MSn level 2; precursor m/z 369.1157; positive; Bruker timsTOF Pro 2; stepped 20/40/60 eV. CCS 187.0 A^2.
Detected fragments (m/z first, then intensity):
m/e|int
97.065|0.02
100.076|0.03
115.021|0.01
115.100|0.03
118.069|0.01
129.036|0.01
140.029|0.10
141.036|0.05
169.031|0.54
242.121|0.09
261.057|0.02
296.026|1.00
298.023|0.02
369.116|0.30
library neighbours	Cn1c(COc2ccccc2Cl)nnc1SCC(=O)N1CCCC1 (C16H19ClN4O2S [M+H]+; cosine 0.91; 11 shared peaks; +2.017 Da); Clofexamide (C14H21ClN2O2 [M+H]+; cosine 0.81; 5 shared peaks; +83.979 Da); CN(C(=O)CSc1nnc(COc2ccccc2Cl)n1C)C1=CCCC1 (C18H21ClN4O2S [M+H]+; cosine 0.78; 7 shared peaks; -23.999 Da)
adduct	[M+H]+
neutral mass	368.1074
formula	C16H21ClN4O2S
smiles	CCN(CC)C(=O)CSc1nnc(COc2ccccc2Cl)n1C
